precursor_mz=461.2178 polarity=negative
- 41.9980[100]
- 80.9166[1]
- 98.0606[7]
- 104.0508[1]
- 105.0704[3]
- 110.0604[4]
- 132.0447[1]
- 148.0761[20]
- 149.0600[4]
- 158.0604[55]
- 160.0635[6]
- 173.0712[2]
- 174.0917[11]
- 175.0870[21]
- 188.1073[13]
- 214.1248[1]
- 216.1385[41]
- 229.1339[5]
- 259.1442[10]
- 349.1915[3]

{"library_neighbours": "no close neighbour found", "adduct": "[M-H]-", "neutral_mass": "462.2267", "formula": "C26H30N4O4", "precursor_ion": "C26H29N4O4-", "diagnostic_ions": "41.9980 = cyanate", "smiles": "Cc1cc(C)cc(C(=O)N2CCCC(C(=O)NCc3cccc(C4(C)NC(=O)NC4=O)c3)C2)c1", "instrument": "Orbitrap ID-X", "collision_energy": "60% (normalized)"}
